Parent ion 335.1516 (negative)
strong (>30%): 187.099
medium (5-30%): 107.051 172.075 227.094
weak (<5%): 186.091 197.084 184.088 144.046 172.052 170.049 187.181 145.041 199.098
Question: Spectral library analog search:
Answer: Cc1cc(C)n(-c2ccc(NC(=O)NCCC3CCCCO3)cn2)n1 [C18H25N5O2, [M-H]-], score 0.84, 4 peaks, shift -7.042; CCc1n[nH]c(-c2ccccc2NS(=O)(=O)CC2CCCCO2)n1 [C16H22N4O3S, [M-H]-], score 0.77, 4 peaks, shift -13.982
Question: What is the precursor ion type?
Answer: [M-H]-
Question: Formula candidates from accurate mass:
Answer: C12H25F4N2O2P (-0.3 ppm), C19H20N4O2 (+0.7 ppm), C16H24ClF3N2 (+2.6 ppm), C11H24N6O4S (+2.7 ppm), C19H25FO2S (+8.8 ppm); 44 CHNOPSFCl formulas within 10 ppm
Question: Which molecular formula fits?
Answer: C19H20N4O2
Question: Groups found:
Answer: amide, benzene ring
Question: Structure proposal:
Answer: Cc1ccc(OCC(=O)Nc2ccccc2-c2nc(CC)n[nH]2)cc1
Question: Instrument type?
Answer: Bruker timsTOF Pro 2
Question: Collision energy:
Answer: 40 eV
Question: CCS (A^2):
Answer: 185.6
